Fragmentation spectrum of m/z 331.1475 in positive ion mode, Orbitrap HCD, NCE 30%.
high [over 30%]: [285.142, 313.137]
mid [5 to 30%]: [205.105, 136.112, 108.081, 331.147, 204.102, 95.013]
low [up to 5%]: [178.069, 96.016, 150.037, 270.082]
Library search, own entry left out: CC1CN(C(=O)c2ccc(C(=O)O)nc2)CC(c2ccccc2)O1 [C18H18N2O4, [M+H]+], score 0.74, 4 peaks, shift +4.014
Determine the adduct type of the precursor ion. [M+H]+
Calculate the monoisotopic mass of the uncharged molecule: 330.1402
Formulas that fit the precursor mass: C18H22N2O2S (+0.1 ppm), C15H20F2N2O4 (+3.4 ppm), C15H20F6O (-4.9 ppm); 30 CHNOPSFCl formulas within 5 ppm
Composition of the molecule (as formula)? C18H22N2O2S
Name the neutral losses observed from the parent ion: H2O (water) to 313.137, CH2O2 (formic acid (or H2O + CO)) to 285.142
Based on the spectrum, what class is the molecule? Aniline and substituted anilines
Report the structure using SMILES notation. CCCC1CC(C)(c2csc(Nc3ccc(C)cc3)n2)OC1=O
